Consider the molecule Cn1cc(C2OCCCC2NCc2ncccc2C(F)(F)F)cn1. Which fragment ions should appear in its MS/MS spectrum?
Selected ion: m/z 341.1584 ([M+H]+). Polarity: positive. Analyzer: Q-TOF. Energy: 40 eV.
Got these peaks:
{165.1030, 100} <C9H13N2O+>
{95.0610, 97}
{137.0717, 41} <C7H9N2O+>
{109.0767, 18}
{123.0560, 6} <C6H7N2O+>
{83.0613, 5} <C4H7N2+>
{177.0643, 4} <C7H8F3N2+>
{124.0765, 3} <C7H10NO+>
CCS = 175.3
